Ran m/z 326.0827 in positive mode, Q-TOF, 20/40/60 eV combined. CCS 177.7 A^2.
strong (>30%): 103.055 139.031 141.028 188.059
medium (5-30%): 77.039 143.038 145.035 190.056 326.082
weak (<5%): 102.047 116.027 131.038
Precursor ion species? [M+H]+
Which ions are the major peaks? 188.059 C7H11ClN3O+, 139.031 C8H8Cl+, 103.055 C8H7+
What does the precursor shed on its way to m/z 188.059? C8H7Cl
Give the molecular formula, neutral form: C15H17Cl2N3O
Annotated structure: Cc1nn(CC(=O)NC(C)c2ccccc2Cl)c(C)c1Cl
